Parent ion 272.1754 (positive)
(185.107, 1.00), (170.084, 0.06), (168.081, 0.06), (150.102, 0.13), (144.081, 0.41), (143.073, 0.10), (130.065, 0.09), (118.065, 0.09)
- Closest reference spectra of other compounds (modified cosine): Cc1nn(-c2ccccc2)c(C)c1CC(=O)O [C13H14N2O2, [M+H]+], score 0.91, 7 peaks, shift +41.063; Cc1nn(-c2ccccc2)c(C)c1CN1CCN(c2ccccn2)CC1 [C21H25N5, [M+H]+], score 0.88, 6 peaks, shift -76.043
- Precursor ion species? [M+H]+
- Calc. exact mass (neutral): 271.1685
- Formulas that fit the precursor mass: C16H21N3O (-1.2 ppm), C11H21F4N3 (+3.6 ppm), C9H18FN9 (+4.4 ppm); 4 CHNOPSFCl formulas within 5 ppm
- So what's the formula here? C16H21N3O
- Give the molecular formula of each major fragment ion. 185.107 C12H13N2+, 170.084 C11H10N2+, 168.081 C12H10N+, 150.102 C8H12N3+
- Structural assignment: Cc1nn(-c2ccccc2)c(C)c1CC(=O)NC(C)C
- Which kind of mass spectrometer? Orbitrap ID-X
- CE: 60% (normalized)
